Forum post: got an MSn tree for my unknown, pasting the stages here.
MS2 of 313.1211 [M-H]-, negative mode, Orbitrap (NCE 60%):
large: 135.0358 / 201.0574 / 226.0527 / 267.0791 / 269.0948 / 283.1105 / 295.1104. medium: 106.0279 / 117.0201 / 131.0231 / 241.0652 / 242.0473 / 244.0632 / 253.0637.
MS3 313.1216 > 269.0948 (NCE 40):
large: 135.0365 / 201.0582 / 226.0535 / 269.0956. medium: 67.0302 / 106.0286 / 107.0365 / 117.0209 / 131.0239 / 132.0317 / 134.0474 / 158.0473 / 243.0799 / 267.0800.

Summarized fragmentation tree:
C15H14FN6O- -(C2H4O)-> C13H10FN6-
- Neutral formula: C15H15FN6O
- SMILES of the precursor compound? Fc1ccc(Nc2nc(N3CCOCC3)c3[nH]cnc3n2)cc1
